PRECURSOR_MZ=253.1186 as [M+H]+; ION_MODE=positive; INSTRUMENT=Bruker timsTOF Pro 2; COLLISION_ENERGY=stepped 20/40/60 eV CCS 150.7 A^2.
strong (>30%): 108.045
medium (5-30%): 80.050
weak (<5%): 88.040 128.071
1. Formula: C12H16N2O4
2. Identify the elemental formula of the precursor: C12H17N2O4+
3. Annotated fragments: 108.045 C6H6NO+, 88.040 C3H6NO2+, 80.050 C5H6N+
4. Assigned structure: Cn1cccc1C(=O)N1CCOC(CC(=O)O)C1
